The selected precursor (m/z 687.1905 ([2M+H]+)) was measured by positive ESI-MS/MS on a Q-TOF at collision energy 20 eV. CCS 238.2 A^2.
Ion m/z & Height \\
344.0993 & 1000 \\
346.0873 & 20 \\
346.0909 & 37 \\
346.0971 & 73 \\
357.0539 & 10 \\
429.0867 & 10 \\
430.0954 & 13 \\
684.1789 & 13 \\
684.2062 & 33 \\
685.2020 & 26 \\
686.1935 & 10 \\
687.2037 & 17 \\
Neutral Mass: 343.0912
Formula: C15H21NO4S2
Fragments: 344.0993 C15H22NO4S2+
